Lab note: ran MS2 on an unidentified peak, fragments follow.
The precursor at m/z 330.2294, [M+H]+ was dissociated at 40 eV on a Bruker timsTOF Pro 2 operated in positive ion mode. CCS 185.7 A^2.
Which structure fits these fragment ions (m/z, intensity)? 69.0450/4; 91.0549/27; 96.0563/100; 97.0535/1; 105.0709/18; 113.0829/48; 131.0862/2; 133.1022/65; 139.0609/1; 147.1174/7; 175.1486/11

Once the [M+H]+ adduct is accounted for, M = 330.2294 - 1.0073 = 329.2221 Da.
10 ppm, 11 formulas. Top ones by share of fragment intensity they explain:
C18H27N5O +1.7 ppm, 100%
C15H28FN5O2 -1.8 ppm, 99%
C16H32N3O2P -3.3 ppm, 99%
C15H31N5OS -8.5 ppm, 99%
C18H32FNOS +9.9 ppm, 62%
Final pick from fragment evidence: C18H27N5O, at +1.7 ppm, RDBE 8.
Key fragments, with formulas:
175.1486 C13H19+, loss of C5H9N5O
133.1022 C10H13+, loss of C8H15N5O
113.0829 C4H9N4+, loss of C14H19NO
105.0709 C8H9+, loss of C10H19N5O
96.0563 C4H6N3+, loss of C14H22N2O
91.0549 C7H7+, loss of C11H21N5O; benzyl/tropylium
Pieces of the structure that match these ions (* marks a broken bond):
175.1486 *C(c1ccc(C(C)C)cc1)C(C)C
113.0829 *NCc1ncn(C)n1
96.0563 *Cc1ncn(C)n1
Hit: 1-{2-methyl-1-[4-(propan-2-yl)phenyl]propyl}-3-[(1-methyl-1H-1,2,4-triazol-3-yl)methyl]urea, C18H27N5O, CC(C)c1ccc(C(NC(=O)NCc2ncn(C)n2)C(C)C)cc1
